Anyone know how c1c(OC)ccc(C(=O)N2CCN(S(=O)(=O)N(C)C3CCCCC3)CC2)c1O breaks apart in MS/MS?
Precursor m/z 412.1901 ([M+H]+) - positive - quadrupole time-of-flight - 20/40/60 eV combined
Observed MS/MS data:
• 151.0400 Th / 100
• 262.1593 Th / 29
• 87.0921 Th / 13
• 95.0500 Th / 6
• 412.1911 Th / 4
• 149.0388 Th / 3
• 114.1286 Th / 2
• 108.0216 Th / 2
